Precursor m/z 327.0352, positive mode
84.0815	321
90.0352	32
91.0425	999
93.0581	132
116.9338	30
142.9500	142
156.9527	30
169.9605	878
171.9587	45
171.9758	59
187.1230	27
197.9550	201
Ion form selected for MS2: [M+H]+. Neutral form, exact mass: 326.0266. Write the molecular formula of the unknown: C13H15BrN2O3. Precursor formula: C13H16BrN2O3+. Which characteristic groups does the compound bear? carboxylic acid; amide; pyridine; piperidine; aryl bromide. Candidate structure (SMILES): Cc1c(Br)cncc1C(=O)N1CCCCC1C(=O)O. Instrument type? Bruker timsTOF Pro 2. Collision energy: 60 eV.
